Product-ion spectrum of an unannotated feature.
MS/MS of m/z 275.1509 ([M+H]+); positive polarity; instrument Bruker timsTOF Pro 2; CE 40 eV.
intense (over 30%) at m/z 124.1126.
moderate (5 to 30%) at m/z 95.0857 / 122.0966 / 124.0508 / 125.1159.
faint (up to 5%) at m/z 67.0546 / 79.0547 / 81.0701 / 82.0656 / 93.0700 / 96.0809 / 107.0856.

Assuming [M+H]+, what neutral mass results? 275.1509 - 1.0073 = 274.1436 Da.
Of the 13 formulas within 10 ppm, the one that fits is C14H18N4O2 (+2.4 ppm, RDBE 8).
Can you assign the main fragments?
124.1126 C8H14N+, loss of C6H5N3O2
124.0508 C5H6N3O+, loss of C9H13NO
122.0966 C8H12N+, loss of C6H7N3O2
95.0857 C7H11+, loss of C7H8N4O2
79.0547 C6H7+, loss of C8H12N4O2
Cleavage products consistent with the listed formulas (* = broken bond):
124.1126 *C12CCCCC1NCC2
122.0966 *C12CCCCC1NCC2
The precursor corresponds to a C14H18N4O2 species with structure Cc1nc(-c2noc(C34CCCCC3NCC4)n2)co1.
